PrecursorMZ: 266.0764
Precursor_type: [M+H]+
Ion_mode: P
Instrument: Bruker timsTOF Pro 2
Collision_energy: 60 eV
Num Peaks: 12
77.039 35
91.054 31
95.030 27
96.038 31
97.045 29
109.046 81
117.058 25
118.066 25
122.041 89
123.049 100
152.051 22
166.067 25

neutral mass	265.0685
precursor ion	C12H13FN3OS+
fragments	123.049 C7H6FN+, 122.041 C7H5FN+, 109.046 C7H6F+
diagnostic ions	109.046 = fluorobenzyl
formula	C12H12FN3OS
rdbe	8
groups	amide, aniline nitrogen, benzene ring, thiazole, aryl fluoride
name	4-(dimethylamino)-3-fluoro-N-(1,3-thiazol-2-yl)benzamide
smiles	CN(C)c1ccc(C(=O)Nc2nccs2)cc1F
